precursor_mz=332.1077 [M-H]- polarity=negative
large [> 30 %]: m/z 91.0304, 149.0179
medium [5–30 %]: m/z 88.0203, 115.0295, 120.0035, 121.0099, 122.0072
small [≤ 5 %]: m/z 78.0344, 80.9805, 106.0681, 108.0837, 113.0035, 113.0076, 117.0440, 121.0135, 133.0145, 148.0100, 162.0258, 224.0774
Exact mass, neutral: 333.1147
Empirical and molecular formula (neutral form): C16H19N3O3S
Which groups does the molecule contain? carboxylic acid; amide; thiophene; pyrazole
2D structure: O=C(NC(C(=O)O)C1CCCCC1)c1ccc(-c2cc[nH]n2)s1
MS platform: Bruker timsTOF Pro 2
Which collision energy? 60 eV
Collision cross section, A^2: 187.3
